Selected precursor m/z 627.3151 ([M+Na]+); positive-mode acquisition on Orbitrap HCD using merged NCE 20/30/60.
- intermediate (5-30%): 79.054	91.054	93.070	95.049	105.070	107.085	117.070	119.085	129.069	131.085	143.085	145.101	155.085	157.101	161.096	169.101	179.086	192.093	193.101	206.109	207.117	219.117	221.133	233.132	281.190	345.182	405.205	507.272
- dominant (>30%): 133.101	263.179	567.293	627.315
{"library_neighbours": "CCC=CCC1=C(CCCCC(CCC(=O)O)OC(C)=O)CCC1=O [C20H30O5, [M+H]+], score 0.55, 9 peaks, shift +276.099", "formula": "C33H48O10", "fragments": "567.293 C31H44NaO8+; 133.101 C10H13+; 105.070 C8H9+", "neutral_losses": "C2H4O2 (acetic acid) to 567.293", "class": "Diterpenoids", "np_class": "Terpenoids; Diterpenoids; Taxane diterpenoids", "groups": "ester", "smiles": "C=C1C(OC(C)=O)CCC2(C)C(OC(C)=O)C(OC(C)=O)C3=C(C)CC(OC(=O)C(C)CC)C(C(OC(C)=O)C12)C3(C)C", "reported_from": "Taxus wallichiana"}
